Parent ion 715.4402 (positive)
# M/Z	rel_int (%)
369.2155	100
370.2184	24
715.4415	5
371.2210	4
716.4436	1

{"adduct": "[2M+Na]+", "formula": "C20H30N2O3", "fragments": "369.2155 C20H30N2NaO3+", "instrument": "Bruker timsTOF Pro 2", "collision_energy": "20 eV", "ccs": "276.5"}
